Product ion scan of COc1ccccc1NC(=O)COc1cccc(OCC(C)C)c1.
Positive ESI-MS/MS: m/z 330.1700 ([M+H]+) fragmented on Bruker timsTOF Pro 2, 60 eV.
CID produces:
Tall, > 30 %	93.0335 [C6H5O+] / 121.0524 [C7H7NO+] / 120.0447 [C7H6NO+]
Medium, 5–30 %	65.0386 [C5H5+] / 93.0575 [C6H7N+] / 136.0762 [C8H10NO+] / 77.0385 [C6H5+] / 109.0521 [C6H7NO+] / 95.0493 [C6H7O+] / 123.0448 [C7H7O2+] / 108.0446 [C6H6NO+] / 111.0441 [C6H7O2+] / 80.0494 [C5H6N+] / 91.0545 [C7H7+] / 106.0649 [C7H8N+] / 79.0539 [C6H7+] / 68.9969 / 104.0495 [C7H6N+] / 107.0483 [C7H7O+]
Short, ≤ 5 %	134.0603 [C8H8NO+]
CCS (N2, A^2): 187.2
